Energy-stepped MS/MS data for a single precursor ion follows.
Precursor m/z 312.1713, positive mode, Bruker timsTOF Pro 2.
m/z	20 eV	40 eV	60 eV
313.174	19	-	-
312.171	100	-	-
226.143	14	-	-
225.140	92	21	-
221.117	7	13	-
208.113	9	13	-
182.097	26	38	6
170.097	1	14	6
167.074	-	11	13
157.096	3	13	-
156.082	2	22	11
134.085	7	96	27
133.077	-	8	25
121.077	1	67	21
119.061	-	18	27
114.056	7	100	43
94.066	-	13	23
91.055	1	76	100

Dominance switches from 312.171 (C18H22N3O2+) to 91.055 (C7H7+) across the collision energy range.
How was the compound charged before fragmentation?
[M+H]+
Determine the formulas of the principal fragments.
225.140 C15H17N2+, 221.117 C11H15N3O2+, 208.113 C15H14N+, 182.097 C13H12N+, 170.097 C12H12N+, 167.074 C12H9N+, 156.082 C11H10N+, 134.085 C8H10N2+
Which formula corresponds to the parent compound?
C18H21N3O2
Structure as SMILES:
O=C1OCCN1CCN1CCn2cccc2C1c1ccccc1
